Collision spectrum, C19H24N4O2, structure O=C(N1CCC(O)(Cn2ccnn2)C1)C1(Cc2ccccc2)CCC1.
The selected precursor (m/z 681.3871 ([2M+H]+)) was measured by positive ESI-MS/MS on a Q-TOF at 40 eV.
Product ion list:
91.0548; 3 C7H7+ | 145.1022; 38 C11H13+ | 173.0976; 6 C12H13O+ | 341.1976; 100 C19H25N4O2+
CCS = 245.6
